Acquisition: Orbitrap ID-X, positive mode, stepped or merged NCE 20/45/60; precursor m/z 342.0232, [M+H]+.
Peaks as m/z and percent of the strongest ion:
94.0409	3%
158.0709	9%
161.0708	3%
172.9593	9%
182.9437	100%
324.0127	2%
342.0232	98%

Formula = C16H12BrN3O
Smiles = O=C(Nc1ccc(-c2ccn[nH]2)cc1)c1ccc(Br)cc1
